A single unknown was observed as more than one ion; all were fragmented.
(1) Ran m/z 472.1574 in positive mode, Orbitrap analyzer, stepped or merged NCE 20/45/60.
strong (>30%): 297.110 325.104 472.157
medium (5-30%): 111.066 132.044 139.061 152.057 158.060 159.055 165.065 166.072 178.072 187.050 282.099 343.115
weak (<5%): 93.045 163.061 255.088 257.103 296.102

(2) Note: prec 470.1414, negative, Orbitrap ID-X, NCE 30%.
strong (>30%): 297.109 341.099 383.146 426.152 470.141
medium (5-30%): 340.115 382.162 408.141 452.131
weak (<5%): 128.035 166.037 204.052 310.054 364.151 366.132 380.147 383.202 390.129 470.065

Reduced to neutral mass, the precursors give 471.1501 from 472.1574 as [M+H]+; 471.1487 from 470.1414 as [M-H]-.
Which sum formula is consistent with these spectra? C20H21N7O7
Can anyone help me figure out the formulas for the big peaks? from the [M-H]- precursor, 426.152 C19H20N7O5-; 408.141 C19H18N7O4-; 383.146 C18H19N6O4-; 382.162 C18H20N7O3-; 341.099 C15H13N6O4-
Structure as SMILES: Nc1nc(=O)c2c([nH]1)NCC1CN(c3ccc(C(=O)NC(CCC(=O)O)C(=O)O)cc3)C(=O)N21
